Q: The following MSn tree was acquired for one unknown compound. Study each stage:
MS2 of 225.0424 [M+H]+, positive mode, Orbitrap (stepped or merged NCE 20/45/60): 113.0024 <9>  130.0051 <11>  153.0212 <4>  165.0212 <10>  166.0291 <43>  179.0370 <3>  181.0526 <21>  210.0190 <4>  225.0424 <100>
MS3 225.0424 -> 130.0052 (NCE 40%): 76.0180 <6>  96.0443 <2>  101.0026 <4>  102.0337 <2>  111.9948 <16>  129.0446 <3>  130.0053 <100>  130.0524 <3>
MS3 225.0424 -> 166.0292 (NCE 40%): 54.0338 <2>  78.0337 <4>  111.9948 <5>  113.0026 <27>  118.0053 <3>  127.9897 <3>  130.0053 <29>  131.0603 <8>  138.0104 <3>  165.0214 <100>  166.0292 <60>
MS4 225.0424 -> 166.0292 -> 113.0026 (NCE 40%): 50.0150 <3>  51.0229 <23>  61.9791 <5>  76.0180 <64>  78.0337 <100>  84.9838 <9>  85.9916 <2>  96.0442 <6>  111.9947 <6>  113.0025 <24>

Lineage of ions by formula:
C10H10ClN2O2+ -(C2H3O2)-> C8H7ClN2+ -(C3H3N)-> C5H4ClN+
Which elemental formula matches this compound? C10H9ClN2O2
Suggested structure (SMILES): CCc1nc2ccc(Cl)cn2c1C(=O)O
